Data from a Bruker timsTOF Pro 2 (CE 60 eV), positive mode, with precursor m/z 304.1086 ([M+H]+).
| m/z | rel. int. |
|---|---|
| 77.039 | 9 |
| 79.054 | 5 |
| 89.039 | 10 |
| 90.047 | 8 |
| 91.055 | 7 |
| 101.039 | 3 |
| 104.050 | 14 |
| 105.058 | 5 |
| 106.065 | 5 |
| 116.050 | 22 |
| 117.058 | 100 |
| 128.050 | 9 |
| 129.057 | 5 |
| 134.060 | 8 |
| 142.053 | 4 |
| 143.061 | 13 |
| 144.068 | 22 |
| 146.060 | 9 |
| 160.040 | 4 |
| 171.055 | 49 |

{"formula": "C18H13N3O2", "smiles": "Cc1ccc2oc(C(=O)Nc3cccc4cnccc34)cc2n1", "name": "N-(isoquinolin-5-yl)-5-methylfuro[3,2-b]pyridine-2-carboxamide"}
